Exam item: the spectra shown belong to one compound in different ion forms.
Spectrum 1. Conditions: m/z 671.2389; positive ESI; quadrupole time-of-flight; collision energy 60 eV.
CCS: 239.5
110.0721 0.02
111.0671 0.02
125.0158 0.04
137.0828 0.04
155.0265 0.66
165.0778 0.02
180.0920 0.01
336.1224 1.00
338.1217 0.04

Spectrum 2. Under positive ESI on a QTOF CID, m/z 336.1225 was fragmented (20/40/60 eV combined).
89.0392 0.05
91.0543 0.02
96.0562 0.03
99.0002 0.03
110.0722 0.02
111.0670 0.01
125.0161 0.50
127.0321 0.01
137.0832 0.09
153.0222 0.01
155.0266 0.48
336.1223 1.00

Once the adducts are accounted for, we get 335.1158 from 671.2389 as [2M+H]+, 335.1152 from 336.1225 as [M+H]+.
{"formula": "C15H18ClN5O2", "fragments": "from the [M+H]+ precursor, 155.0266 C8H8ClO+; 125.0161 C7H6Cl+; 99.0002 C5H4Cl+; 89.0392 C7H5+", "name": "N-[(4-chloro-2-methoxyphenyl)methyl]-3-methyl-5H,6H,7H,8H-[1,2,4]triazolo[4,3-a]pyrazine-6-carboxamide", "smiles": "O=C(NCc1ccc(Cl)cc1OC)C1Cn2c(C)nnc2CN1"}
